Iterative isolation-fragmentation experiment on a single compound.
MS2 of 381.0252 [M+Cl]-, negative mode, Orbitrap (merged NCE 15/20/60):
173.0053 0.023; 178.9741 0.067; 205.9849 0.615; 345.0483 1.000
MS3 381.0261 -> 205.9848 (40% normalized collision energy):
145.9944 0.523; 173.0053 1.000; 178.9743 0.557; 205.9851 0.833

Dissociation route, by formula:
C15H14ClN4O2S2- -(C7H10ClNO2)-> C8H4N3S2-
- What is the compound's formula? C15H14N4O2S2
- Compound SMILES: c1nc2c(ccc3nc(NC(=O)NC4CCOC4C=C)sc32)s1
